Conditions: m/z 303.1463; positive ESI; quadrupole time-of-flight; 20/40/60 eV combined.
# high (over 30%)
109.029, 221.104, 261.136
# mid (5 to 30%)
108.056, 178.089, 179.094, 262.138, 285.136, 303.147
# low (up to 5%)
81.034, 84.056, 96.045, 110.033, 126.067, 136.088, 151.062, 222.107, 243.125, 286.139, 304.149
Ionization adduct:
[M+H]+
So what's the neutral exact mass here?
302.1379
Determine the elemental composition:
C15H18N4O3
From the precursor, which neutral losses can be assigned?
C2H2O (ketene) to 261.136
Which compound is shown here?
N-{1-[1-(3-methylfuran-2-carbonyl)pyrrolidin-3-yl]-1H-pyrazol-3-yl}acetamide
Structure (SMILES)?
CC(=O)Nc1ccn(C2CCN(C(=O)c3occc3C)C2)n1
